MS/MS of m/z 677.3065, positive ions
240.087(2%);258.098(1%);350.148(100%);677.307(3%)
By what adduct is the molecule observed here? [2M+Na]+. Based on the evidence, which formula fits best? C18H21N3O3. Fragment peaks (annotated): 350.148 C18H21N3NaO3+. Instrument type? Bruker timsTOF Pro 2. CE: stepped 20/40/60 eV. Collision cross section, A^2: 251.4.
